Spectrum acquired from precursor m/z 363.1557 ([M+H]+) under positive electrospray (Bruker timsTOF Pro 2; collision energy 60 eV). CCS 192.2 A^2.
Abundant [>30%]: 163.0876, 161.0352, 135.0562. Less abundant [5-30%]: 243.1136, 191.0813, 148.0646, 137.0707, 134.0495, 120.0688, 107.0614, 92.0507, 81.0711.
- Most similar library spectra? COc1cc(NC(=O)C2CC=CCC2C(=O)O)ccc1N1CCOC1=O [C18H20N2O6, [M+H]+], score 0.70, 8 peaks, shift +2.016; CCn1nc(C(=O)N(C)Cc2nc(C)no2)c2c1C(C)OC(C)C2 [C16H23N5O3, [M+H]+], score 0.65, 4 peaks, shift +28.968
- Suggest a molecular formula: C18H22N2O6
- Peak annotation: 191.0813 C10H11N2O2+; 163.0876 C9H11N2O+; 161.0352 C8H5N2O2+; 148.0646 C8H8N2O+; 135.0562 C7H7N2O+
- Structure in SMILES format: COc1cc(NC(=O)CC2(C(=O)O)CCCC2)ccc1N1CCOC1=O
